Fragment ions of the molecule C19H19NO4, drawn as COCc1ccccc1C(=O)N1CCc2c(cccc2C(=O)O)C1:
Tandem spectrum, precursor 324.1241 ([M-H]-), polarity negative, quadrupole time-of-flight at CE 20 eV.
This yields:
117.070 (34, C9H9-), 130.066 (33, C9H8N-), 131.037 (160, C8H5NO-), 147.045 (41, C9H7O2-), 248.109 (142, C17H14NO-), 250.124 (467, C17H16NO-), 280.135 (957, C18H18NO2-), 324.125 (999, C19H18NO4-)
CCS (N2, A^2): 182.2
